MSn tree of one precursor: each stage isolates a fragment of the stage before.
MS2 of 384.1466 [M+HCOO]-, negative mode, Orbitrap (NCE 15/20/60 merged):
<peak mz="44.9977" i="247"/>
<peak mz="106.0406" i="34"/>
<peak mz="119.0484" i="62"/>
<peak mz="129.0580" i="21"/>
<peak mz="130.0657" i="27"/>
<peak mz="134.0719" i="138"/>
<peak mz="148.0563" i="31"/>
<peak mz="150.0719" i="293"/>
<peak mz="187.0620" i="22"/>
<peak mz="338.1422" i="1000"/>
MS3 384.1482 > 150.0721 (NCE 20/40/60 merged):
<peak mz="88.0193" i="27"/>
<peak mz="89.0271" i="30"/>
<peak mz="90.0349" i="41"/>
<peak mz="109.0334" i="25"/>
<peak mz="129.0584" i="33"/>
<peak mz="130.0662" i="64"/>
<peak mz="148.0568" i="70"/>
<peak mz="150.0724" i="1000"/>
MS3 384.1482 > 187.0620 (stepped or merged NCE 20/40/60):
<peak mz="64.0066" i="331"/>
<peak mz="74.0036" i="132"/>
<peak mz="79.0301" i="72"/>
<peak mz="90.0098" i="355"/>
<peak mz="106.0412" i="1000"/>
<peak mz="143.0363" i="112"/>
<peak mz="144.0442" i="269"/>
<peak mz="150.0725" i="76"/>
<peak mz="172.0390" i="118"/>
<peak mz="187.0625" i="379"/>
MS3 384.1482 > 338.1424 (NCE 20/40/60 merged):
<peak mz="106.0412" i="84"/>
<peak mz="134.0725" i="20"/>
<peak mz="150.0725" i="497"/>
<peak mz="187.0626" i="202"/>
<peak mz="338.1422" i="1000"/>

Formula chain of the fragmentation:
C19H19FN5O3- -(C10H10N4O3)-> C9H9FN-
C19H19FN5O3- -(C10H12FNO2)-> C9H7N4O-
C19H19FN5O3- -(CH2O2)-> C18H17FN5O-
Q: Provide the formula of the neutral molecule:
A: C18H18FN5O
Q: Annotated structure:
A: Cn1cc(-c2nn(C)cc2C(=O)Nc2ccc(F)c(C3CC3)c2)cn1
